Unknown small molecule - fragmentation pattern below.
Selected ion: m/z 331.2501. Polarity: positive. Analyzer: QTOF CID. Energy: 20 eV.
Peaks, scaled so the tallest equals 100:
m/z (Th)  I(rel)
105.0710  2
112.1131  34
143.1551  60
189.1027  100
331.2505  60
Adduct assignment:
[M+H]+
The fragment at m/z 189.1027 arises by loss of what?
C8H18N2
Proposed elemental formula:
C19H30N4O
What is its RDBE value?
7
Which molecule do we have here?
4-[2-(methylamino)ethyl]-N-[(1,2,3,4-tetrahydroisoquinolin-3-yl)methyl]piperidine-1-carboxamide
2D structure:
CNCCC1CCN(C(=O)NCC2Cc3ccccc3CN2)CC1
